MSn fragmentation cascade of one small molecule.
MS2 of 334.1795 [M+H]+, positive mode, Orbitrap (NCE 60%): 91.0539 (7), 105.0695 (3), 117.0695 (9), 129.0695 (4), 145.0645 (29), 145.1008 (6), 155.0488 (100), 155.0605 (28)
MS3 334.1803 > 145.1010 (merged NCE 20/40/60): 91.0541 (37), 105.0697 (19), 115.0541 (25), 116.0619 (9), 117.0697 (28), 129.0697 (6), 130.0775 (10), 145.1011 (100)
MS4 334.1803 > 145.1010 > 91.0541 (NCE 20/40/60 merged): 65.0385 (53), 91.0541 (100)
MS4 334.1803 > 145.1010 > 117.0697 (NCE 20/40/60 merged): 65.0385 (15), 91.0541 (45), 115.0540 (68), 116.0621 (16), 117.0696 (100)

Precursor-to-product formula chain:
C22H24NO2+ -(C11H11NO2)-> C11H13+ -(C4H6)-> C7H7+
C22H24NO2+ -(C11H11NO2)-> C11H13+ -(C2H4)-> C9H9+
{"formula": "C22H23NO2", "smiles": "CC(O)(CCc1ccccc1)CNC(=O)c1cccc2ccccc12"}
